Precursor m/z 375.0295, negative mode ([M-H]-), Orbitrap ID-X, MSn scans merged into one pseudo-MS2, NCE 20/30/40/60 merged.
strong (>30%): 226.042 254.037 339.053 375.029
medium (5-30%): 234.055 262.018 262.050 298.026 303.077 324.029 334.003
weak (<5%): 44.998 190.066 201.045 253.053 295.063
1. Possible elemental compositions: C9H18ClN4O6PS (-1.4 ppm), C9H9F5N6O3S (-2.5 ppm), C25H12S2 (-3.4 ppm), C14H10Cl2N8O (+3.5 ppm), C18H14Cl2N2O3 (-3.6 ppm); 100 CHNOPSFCl formulas within 5 ppm
2. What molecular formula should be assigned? C18H14Cl2N2O3
3. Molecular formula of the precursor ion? C18H13Cl2N2O3-
4. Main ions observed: 339.053 C18H12ClN2O3-; 324.029 C17H9ClN2O3-; 303.077 C18H11N2O3-; 295.063 C17H12ClN2O-; 44.998 CHO2-
5. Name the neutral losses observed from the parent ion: ClH (hydrogen chloride) to 339.053
6. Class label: Benzene and substituted derivatives / Benzoic acids and derivatives
7. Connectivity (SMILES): c1(-c2c(C)noc2C)cc(Cl)c(Nc2ccccc2C(=O)O)c(Cl)c1
8. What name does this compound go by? FB23
